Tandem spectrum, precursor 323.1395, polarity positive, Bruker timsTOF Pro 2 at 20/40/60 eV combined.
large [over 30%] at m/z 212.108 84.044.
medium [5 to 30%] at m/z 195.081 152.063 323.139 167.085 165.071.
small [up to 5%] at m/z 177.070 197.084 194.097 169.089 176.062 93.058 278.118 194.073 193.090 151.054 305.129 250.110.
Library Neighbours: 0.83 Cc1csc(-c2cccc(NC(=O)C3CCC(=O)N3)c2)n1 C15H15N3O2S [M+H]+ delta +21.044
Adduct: [M+H]+
Formula: C19H18N2O3
Fragments: 212.108 C14H14NO+, 195.081 C14H11O+, 84.044 C4H6NO+
Smiles: O=C1CCC(C(=O)Nc2cccc(-c3ccc4c(c3)CCO4)c2)N1
